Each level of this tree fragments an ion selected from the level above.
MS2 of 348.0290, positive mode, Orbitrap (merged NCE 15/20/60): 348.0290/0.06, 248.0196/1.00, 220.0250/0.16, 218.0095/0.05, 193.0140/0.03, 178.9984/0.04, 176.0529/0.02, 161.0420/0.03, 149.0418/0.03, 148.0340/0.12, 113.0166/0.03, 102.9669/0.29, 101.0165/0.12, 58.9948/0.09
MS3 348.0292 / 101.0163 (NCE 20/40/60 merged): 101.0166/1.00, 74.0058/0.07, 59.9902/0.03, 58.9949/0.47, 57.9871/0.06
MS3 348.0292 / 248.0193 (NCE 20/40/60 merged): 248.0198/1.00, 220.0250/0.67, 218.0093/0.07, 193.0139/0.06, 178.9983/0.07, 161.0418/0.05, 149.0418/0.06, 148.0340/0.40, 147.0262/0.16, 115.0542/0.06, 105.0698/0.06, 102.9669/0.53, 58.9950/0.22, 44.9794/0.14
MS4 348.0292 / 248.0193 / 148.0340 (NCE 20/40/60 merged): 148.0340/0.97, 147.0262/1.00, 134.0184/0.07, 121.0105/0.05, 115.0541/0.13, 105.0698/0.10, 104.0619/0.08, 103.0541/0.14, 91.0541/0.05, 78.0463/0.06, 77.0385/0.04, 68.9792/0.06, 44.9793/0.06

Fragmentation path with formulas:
C15H14N3OS3+, minus C12H9NOS2 gives C3H5N2S+
C15H14N3OS3+, minus C3H4N2S gives C12H10NOS2+
{"adduct": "[M+H]+", "formula": "C15H13N3OS3", "smiles": "Cc1ccc(-c2csc(SCC(=O)Nc3nccs3)n2)cc1"}
